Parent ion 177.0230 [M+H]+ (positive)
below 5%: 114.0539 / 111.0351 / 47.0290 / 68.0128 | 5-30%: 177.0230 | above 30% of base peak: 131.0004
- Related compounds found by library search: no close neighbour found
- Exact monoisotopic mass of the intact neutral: 176.0153
- Possible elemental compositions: C7H4N4S (+0.3 ppm), C8H10Cl2 (-1.3 ppm), C6H6ClFN2O (+2.6 ppm), C5H6FN2O2P (+3.6 ppm)
- Neutral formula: C6H6ClFN2O
- Output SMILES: FCCOc1cnnc(Cl)c1
- Instrument: Orbitrap ID-X
- CE: NCE 30%
